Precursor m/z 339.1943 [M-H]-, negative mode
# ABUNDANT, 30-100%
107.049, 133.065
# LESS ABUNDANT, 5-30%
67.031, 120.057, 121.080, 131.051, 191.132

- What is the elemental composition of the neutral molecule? C18H24N6O
- Give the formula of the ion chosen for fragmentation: C18H23N6O-
- Which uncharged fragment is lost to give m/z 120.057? C12H17N3O
- Which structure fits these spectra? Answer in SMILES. CN1CCN(c2ccc(NC(=O)c3cnn(CC4CC4)c3)cn2)CC1
- Which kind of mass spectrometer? Bruker timsTOF Pro 2
- Which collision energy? 60 eV
- Collision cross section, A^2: 200.4
